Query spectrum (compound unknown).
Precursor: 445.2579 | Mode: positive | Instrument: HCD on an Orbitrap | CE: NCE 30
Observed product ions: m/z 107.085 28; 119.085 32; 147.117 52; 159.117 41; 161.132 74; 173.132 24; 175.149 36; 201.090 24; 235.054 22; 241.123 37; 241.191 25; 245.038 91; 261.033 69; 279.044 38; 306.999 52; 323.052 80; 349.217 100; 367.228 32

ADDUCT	[M+H]+
FORMULA	C26H36O6
SMILES	CC(=O)OC1CC2(O)C3CCC4CC(O)CCC4(C)C3CCC2(C)C1c1ccc(=O)oc1
NAME	Bufotalin
